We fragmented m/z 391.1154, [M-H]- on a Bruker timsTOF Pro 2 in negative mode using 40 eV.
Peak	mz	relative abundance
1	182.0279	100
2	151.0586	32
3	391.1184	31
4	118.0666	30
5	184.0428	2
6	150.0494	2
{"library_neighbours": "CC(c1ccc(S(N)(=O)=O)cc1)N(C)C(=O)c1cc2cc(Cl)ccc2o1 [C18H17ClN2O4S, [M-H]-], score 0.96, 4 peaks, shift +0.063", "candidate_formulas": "C19H24N2O3S2 (-0.4 ppm), C13H23F3N2O6S (-0.6 ppm), C11H17F5N6O4 (-1.2 ppm), C18H29ClO3S2 (-5.1 ppm), C14H28ClF2N2O2PS (-9.9 ppm); 160 CHNOPSFCl formulas within 10 ppm", "formula": "C19H24N2O3S2", "smiles": "CC(c1ccc(S(N)(=O)=O)cc1)N(C)C(=O)c1cc2c(s1)CCCCC2"}
